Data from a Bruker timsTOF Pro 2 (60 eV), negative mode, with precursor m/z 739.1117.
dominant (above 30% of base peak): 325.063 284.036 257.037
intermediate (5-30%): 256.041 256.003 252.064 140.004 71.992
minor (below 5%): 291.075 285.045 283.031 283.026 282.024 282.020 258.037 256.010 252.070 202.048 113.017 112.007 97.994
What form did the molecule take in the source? [2M-H]-. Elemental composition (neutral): C16H13F3N2O3S. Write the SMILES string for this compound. O=C(NCc1nc(C(=O)O)cs1)C1(c2cccc(C(F)(F)F)c2)CC1.
